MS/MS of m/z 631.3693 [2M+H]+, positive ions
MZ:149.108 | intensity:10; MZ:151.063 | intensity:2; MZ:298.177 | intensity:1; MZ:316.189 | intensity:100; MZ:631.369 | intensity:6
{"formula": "C15H21N7O", "smiles": "CC1(C)Cc2[nH]ncc2CN(C(=O)c2nc3n(n2)CCCN3)C1", "instrument": "Bruker timsTOF Pro 2", "collision_energy": "stepped 20/40/60 eV", "ccs": "232.7"}
